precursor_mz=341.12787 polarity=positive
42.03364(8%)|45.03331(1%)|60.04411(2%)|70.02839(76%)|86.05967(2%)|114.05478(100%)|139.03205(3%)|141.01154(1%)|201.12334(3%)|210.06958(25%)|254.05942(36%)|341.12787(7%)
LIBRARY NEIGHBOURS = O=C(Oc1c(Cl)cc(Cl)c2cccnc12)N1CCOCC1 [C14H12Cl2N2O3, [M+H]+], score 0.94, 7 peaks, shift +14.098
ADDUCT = [M+H]+
FORMULA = C14H20N4O4S
RDBE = 7
SMILES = Cc1cnc(N(C(=O)N2CCOCC2)C(=O)N2CCOCC2)s1
NAME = N-(5-methyl-1,3-thiazol-2-yl)-N-(morpholine-4-carbonyl)morpholine-4-carboxamide
INSTRUMENT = Orbitrap ID-X
COLLISION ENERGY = NCE 20/30/60 merged
